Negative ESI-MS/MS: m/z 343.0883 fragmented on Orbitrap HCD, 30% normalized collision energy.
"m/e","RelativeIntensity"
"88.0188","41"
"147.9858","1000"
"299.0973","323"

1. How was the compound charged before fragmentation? [M-H]-
2. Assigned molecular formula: C16H16N4O3S
3. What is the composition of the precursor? C16H15N4O3S-
4. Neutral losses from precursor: CO2 (carbon dioxide) to 299.0973
5. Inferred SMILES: Cn1nccc1CN(C(=O)c1cc2scc(C(=O)O)c2[nH]1)C1CC1
